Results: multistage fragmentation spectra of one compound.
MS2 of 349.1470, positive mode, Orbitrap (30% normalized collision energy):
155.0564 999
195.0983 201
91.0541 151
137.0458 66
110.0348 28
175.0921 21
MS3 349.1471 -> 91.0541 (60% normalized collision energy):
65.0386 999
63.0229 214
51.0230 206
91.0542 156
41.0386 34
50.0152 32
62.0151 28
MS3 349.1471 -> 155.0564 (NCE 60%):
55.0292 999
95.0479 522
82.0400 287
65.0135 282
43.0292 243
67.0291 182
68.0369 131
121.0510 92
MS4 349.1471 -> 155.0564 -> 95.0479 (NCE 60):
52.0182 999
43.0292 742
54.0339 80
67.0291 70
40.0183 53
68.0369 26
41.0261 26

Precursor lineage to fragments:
C17H19F2N4O2+ -(C10H12F2N4O2)-> C7H7+
C17H19F2N4O2+ -(C12H12F2)-> C5H7N4O2+ -(CH2NO2)-> C4H5N3+
The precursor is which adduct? [M+H]+
So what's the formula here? C17H18F2N4O2
Structure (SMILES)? c1cccc(C2(Nc3ncc(C(=O)NO)cn3)CCC(F)(F)CC2)c1
